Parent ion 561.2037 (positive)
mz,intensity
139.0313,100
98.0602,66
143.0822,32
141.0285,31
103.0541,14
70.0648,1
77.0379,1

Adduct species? [2M+H]+
Which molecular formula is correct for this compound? C14H17ClN2O2
Which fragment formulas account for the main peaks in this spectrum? 143.0822 C6H11N2O2+, 139.0313 C8H8Cl+, 98.0602 C5H8NO+
How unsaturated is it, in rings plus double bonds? 7
Compound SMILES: CC(NC(=O)C1CCCC(=O)N1)c1ccccc1Cl
Compound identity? (2R)-N-[(1S)-1-(2-chlorophenyl)ethyl]-6-oxopiperidine-2-carboxamide
Instrument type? Bruker timsTOF Pro 2
Collision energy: 60 eV
CCS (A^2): 219.8
